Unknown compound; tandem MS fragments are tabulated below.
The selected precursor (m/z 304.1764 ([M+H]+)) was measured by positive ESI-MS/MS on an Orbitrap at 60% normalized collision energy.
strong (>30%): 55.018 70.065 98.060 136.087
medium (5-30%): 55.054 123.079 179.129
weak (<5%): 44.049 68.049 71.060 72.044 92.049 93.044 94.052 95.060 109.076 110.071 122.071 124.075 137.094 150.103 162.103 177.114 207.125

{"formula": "C15H21N5O2", "smiles": "Cc1nccc(N2CCN(C(=O)C3CCCC(=O)N3)CC2)n1"}
